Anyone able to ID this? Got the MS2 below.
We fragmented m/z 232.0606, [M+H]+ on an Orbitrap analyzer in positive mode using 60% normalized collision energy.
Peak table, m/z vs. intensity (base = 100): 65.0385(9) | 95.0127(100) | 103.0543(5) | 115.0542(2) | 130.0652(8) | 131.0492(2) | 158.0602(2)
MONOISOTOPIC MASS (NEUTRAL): 231.0532. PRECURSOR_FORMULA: C12H10NO4+. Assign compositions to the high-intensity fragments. 95.0127 C5H3O2+. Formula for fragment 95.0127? C5H3O2+. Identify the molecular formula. C12H9NO4. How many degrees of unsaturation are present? 9. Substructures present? carboxylic acid, amide, benzene ring, furan. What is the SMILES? O=C(O)c1cccc(NC(=O)c2ccco2)c1. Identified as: 3-(furan-2-amido)benzoic acid.
